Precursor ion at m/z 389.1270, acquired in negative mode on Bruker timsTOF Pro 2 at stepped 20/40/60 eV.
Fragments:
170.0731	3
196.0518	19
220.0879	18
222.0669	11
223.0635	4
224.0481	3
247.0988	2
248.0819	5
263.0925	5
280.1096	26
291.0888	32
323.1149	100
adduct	[M+HCOO]-
formula	C17H17FN4O3
smiles	COC1CC(C(N)=O)N(C(=O)c2ccc(-c3cncnc3)cc2F)C1
